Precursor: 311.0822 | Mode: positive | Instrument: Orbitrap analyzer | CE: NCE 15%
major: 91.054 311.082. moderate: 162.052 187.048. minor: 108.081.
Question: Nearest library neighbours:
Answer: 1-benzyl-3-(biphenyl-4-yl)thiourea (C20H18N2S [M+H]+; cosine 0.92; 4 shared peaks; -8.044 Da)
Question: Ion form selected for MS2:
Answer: [M+H]+
Question: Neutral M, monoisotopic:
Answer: 310.0752
Question: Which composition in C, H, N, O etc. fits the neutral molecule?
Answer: C15H13F3N2S
Question: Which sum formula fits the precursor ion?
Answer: C15H14F3N2S+
Question: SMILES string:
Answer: FC(F)(F)c1cccc(NC(=S)NCc2ccccc2)c1
